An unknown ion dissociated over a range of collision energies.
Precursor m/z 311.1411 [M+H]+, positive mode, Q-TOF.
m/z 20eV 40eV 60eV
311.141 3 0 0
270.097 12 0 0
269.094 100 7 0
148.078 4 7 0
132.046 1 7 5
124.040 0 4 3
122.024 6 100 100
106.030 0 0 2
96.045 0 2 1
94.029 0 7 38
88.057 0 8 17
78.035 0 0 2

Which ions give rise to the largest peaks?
269.094 C12H14FN2O4+, 94.029 C5H4NO+, 88.057 C4H7FN+
Molecular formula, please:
C15H19FN2O4
Any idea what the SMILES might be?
CC(C)Oc1ccc(C(=O)N2CC(F)CC2CC(=O)O)cn1
